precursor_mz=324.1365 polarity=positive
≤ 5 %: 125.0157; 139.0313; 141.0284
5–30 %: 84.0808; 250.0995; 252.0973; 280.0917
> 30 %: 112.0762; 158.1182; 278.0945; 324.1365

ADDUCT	[M+H]+
FORMULA	C17H22ClNO3
FRAGMENTS	278.0945 C15H17ClNO2+; 158.1182 C8H16NO2+; 112.0762 C6H10NO+
DIAGNOSTIC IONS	84.0808 = tetrahydropyridinium (piperidine type)
SMILES	CCOC(=O)C1CCCN(C(=O)CCc2ccc(Cl)cc2)C1
INSTRUMENT	Bruker timsTOF Pro 2
COLLISION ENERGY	20 eV
CCS	166.7
